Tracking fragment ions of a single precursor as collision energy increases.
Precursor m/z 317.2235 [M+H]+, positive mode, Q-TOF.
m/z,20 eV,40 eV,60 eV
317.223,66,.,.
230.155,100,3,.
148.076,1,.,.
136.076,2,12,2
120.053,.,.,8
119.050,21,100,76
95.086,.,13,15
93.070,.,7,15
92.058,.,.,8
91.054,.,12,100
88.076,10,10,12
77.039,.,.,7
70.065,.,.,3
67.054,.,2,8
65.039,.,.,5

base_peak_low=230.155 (C15H20NO+); base_peak_high=91.054 (C7H7+)
Fragment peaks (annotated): 230.155 C15H20NO+, 136.076 C8H10NO+, 119.050 C8H7O+, 95.086 C7H11+, 93.070 C7H9+, 91.054 C7H7+, 88.076 C4H10NO+
Proposed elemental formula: C19H28N2O2
Tentative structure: C1CN(C2(CNC(=O)c3ccc(C)cc3)CCCCC2)CCO1
What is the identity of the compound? 4-methyl-N-{[1-(morpholin-4-yl)cyclohexyl]methyl}benzamide
